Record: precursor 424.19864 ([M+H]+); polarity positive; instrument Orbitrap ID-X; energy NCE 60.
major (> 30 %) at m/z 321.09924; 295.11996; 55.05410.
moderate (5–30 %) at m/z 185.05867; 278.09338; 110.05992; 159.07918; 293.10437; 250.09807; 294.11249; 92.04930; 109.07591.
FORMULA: C22H25N5O4
FRAGMENTS: 321.09924 C17H13N4O3+, 295.11996 C16H15N4O2+, 55.05410 C4H7+
SMILES: CNC(=O)Nc1cc(Oc2cncc(C)c2)c(-c2ccc(OCC(C)(C)O)nc2)cn1
